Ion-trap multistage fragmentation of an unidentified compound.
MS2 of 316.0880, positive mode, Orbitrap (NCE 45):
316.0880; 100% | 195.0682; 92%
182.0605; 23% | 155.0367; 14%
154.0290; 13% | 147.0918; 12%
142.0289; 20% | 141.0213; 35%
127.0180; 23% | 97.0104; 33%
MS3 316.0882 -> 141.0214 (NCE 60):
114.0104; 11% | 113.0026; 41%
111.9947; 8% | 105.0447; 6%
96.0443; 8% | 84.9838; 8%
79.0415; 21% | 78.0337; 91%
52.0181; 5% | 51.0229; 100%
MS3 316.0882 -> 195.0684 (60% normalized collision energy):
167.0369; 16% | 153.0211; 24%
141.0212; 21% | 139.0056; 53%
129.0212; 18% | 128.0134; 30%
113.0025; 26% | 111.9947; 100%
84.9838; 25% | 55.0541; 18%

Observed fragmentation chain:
C13H19ClN3O2S+ -(C7H13NO2S)-> C6H6ClN2+
C13H19ClN3O2S+ -(C3H7NO2S)-> C10H12ClN2+
- Precursor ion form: [M+H]+
- Formula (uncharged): C13H18ClN3O2S
- Proposed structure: O=S(=O)(NC1CCCN(c2ccncc2Cl)C1)C1CC1
- Name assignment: N-[1-(3-chloropyridin-4-yl)piperidin-3-yl]cyclopropanesulfonamide
